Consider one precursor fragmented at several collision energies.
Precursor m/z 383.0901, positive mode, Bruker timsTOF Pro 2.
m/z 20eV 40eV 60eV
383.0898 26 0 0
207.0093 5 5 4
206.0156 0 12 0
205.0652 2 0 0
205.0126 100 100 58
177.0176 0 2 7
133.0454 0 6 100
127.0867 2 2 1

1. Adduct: [M+H]+
2. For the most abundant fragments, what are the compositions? 205.0126 C11H6FOS+
3. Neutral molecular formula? C17H19FN2O3S2
4. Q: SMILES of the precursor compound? C(=O)(c1ccc(-c2ccccc2F)s1)N1CCCC(NS(C)(=O)=O)C1
5. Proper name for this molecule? N-{1-[5-(2-fluorophenyl)thiophene-2-carbonyl]piperidin-3-yl}methanesulfonamide
